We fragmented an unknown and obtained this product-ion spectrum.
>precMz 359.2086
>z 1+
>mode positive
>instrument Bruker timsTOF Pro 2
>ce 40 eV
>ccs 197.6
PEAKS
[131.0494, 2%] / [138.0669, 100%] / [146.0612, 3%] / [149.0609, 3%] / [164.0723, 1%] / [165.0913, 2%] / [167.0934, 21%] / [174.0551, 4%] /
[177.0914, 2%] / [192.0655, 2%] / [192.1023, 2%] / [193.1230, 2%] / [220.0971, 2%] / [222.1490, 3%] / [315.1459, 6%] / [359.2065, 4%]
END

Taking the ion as [M+H]+, the neutral mass is 359.2086 - 1.0073 = 358.2013 Da.
Formula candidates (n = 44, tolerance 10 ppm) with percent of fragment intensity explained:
C12H26N10OS +0.4 ppm, 100%
C19H26N4O3 +2.3 ppm, 100%
C14H27ClN8O +4.7 ppm, 97%
C13H27N8O2P +5.2 ppm, 97%
C12H23FN10O2 +6.6 ppm, 97%
Rather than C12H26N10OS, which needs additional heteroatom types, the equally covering C19H26N4O3 is selected (+2.3 ppm, RDBE 9).
How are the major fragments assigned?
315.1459 C16H19N4O3+, loss of C3H8
167.0934 C7H11N4O+, loss of C12H16O2
138.0669 C6H8N3O+, loss of C13H19NO2
Candidate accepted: CCOc1cc2c(cc1OCC)CN(C(=O)c1c(C)nn(C)c1N)CC2, C19H26N4O3.
